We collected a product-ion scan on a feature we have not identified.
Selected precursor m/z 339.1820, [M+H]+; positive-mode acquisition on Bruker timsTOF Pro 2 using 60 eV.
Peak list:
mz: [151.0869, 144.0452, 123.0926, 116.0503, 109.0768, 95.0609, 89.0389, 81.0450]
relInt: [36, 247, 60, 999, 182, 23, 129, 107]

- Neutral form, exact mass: 338.1743
- Elemental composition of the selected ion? C19H23N4O2+
- Assign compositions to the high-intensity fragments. 144.0452 C9H6NO+; 123.0926 C7H11N2+; 116.0503 C8H6N+; 109.0768 C6H9N2+; 81.0450 C4H5N2+
- What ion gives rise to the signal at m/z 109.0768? C6H9N2+
- Which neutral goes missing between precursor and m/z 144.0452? C10H17N3O
- Which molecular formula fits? C19H22N4O2
- rdbe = 11
- Predicted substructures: amide, benzene ring, indole, pyrazole
- Which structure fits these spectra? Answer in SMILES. CCn1cc(C2OCCCC2NC(=O)c2cccc3cc[nH]c23)cn1
